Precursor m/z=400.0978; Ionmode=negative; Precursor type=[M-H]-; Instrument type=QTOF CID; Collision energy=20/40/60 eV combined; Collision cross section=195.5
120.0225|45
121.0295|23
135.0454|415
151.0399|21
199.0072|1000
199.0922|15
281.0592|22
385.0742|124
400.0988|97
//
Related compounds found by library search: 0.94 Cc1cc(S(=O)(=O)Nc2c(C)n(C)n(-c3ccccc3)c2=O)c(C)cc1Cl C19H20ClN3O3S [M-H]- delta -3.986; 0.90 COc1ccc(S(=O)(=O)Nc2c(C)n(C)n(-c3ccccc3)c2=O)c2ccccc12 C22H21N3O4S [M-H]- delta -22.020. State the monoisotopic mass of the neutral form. 401.1045. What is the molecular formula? C19H19N3O5S. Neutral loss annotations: CH3 (a methyl radical) to 385.0742. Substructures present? ester; methoxy; sulfonamide; benzene ring; pyrazole. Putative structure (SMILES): COC(=O)c1cccc(S(=O)(=O)Nc2c(C)n(C)n(-c3ccccc3)c2=O)c1. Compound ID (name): methyl 3-[(1,5-dimethyl-3-oxo-2-phenyl-2,3-dihydro-1H-pyrazol-4-yl)sulfamoyl]benzoate.
